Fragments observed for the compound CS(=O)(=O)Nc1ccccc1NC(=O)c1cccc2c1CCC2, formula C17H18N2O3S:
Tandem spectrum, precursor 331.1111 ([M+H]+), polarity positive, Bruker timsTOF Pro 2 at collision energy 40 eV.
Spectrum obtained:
145.0654 100
117.0704 56
115.0547 19
91.0547 5
